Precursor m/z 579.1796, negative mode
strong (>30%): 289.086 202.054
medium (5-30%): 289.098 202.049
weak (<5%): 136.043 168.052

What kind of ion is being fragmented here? [2M-H]-
Write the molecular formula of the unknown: C11H18N2O5S
Proposed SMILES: C(O)CNC(=O)c1ccc(S(=O)(=O)NC(C)(C)C)o1
Identified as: 5-(tert-butylsulfamoyl)-N-(2-hydroxyethyl)furan-2-carboxamide
MS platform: Bruker timsTOF Pro 2
Collision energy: 40 eV
Collision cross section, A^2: 219.1
